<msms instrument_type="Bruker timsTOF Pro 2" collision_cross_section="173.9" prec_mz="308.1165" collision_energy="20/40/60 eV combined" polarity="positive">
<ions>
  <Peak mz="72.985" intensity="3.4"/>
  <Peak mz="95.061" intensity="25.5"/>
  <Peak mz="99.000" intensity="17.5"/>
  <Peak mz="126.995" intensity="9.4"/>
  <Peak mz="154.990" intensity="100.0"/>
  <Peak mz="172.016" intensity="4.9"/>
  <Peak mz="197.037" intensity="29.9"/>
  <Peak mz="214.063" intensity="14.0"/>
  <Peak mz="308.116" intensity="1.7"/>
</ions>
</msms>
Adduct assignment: [M+H]+
Write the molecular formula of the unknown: C15H18ClN3O2
Which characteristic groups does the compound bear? amide; benzene ring; pyrazole; aryl chloride
Report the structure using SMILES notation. CC(C)Oc1ccc(C(=O)NC(C)c2cc[nH]n2)c(Cl)c1
Name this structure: 2-chloro-4-(propan-2-yloxy)-N-[1-(1H-pyrazol-3-yl)ethyl]benzamide
